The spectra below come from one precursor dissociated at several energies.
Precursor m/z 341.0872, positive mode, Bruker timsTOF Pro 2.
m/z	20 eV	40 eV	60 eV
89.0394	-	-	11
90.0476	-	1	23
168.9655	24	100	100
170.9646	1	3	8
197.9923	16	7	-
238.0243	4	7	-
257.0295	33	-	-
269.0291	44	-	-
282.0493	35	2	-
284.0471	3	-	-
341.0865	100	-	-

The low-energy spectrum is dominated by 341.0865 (C15H22BrN2O2+), the high-energy spectrum by 168.9655 (C7H6Br+).
1. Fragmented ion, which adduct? [M+H]+
2. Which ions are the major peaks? 282.0493 C13H17BrNO+, 269.0291 C11H14BrN2O+, 257.0295 C10H14BrN2O+, 197.9923 C8H9BrN+, 168.9655 C7H6Br+, 90.0476 C7H6+, 89.0394 C7H5+
3. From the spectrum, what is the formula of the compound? C15H21BrN2O2
4. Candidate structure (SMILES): CNC(=O)CN(Cc1cccc(Br)c1)C1CCOCC1
5. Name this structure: 2-{[(3-bromophenyl)methyl](oxan-4-yl)amino}-N-methylacetamide
